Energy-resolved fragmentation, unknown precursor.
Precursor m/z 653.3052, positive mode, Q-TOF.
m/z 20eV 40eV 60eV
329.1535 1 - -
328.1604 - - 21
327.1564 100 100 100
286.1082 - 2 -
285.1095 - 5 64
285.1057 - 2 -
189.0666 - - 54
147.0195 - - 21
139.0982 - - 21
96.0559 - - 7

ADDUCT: [2M+H]+
FRAGMENTS: 327.1564 C16H19N6O2+; 285.1095 C13H13N6O2+; 189.0666 C10H9N2O2+; 147.0195 C7H3N2O2+; 139.0982 C6H11N4+
FORMULA: C16H18N6O2
SMILES: CCCc1noc2ncc(C(=O)N3CCn4c(C)nnc4C3)cc12
